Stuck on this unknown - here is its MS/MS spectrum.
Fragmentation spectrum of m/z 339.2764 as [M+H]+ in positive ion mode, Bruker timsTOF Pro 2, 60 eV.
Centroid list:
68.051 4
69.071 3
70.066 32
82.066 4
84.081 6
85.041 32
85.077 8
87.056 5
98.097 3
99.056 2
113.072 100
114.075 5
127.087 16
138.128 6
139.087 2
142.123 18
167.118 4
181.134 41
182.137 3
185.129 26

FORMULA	C18H34N4O2
GROUPS	tertiary amine, urea, morpholine, pyrrolidine
SMILES	CC1CN(CCNC(=O)NC2CCN(C3CCCC3)C2)CC(C)O1
